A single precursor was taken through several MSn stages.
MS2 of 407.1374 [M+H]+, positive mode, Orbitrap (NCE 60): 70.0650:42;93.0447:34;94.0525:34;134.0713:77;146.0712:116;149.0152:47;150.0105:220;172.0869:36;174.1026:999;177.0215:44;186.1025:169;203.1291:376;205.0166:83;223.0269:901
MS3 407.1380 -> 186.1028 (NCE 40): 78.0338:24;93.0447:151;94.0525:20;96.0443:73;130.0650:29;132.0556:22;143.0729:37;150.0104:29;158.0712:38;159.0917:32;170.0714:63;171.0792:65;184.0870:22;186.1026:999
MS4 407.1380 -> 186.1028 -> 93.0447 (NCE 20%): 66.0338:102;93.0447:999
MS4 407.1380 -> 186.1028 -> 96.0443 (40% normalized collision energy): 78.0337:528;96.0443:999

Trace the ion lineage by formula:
C21H20ClN6O+ -(C10H8ClN3O)-> C11H12N3+
Formula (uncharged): C21H19ClN6O. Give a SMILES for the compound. O=C(c1cc(-c2ccc(Cl)cc2)n[nH]1)N1CCCC(c2nnc3ccccn23)C1.
